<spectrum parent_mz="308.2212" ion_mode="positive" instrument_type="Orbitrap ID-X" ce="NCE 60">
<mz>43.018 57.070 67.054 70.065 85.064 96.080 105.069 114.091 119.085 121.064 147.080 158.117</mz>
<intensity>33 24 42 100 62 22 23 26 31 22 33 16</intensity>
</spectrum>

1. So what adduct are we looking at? [M+H]+
2. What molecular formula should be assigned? C18H29NO3
3. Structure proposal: Cc1ccc(C(C)C)c(OCC(O)CNCC2CCCO2)c1
